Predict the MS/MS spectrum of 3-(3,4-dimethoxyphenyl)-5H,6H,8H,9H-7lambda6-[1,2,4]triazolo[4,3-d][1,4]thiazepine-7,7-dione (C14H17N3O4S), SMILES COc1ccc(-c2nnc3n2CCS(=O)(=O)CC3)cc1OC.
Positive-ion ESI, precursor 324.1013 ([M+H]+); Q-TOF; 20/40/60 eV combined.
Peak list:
LOW, 0-5% | 120.045, 148.039, 164.071, 186.102, 214.097, 215.105
MID, 5-30% | 188.082, 216.077, 216.113, 232.108, 242.093, 244.108, 258.124, 260.139, 308.070
HIGH, 30-100% | 324.102
CCS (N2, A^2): 176.3
